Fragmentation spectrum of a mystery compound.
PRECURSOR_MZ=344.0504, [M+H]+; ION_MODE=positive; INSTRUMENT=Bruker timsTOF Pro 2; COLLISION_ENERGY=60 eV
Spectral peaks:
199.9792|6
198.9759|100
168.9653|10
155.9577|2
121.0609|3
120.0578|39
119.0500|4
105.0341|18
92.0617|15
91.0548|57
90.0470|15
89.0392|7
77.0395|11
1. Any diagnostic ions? 91.0548 = benzyl/tropylium, 77.0395 = phenyl
2. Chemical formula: C14H18BrNO4
3. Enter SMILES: N1(Cc2ccc(OC)cc2Br)CC(O)CC1C(=O)OC
